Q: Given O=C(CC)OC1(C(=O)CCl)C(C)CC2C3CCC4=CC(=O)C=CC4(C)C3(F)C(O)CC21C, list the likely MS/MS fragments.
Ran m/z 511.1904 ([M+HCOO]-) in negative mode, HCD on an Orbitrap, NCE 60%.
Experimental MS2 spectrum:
Medium (5-30%): 73.029 / 121.065 | Large (>30%): 44.998
